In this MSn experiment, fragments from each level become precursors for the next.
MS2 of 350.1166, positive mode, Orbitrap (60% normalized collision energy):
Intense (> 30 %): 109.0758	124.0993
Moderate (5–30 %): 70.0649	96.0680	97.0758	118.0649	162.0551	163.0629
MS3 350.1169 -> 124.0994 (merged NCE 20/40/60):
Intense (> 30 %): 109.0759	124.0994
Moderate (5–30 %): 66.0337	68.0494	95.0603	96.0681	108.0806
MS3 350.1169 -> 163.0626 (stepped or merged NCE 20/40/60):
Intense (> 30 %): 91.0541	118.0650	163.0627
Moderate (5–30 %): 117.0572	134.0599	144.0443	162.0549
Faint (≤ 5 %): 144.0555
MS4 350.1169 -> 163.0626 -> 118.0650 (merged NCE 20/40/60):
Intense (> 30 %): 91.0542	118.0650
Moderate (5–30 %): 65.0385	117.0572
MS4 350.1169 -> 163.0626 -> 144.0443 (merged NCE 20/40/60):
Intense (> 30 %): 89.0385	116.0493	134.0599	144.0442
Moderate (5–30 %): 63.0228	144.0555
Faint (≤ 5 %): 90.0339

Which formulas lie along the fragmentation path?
C16H20N3O4S+ -(C9H8NO4S)-> C7H12N2+
C16H20N3O4S+ -(C7H11N2O2S)-> C9H9NO2+ -(CHO2)-> C8H8N+
C16H20N3O4S+ -(C7H11N2O2S)-> C9H9NO2+ -(H3O)-> C9H6NO+
By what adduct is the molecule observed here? [M+H]+
Formula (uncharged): C16H19N3O4S
Output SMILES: CCn1nc(C)c(S(=O)(=O)N2CCc3cc(C(=O)O)ccc32)c1C
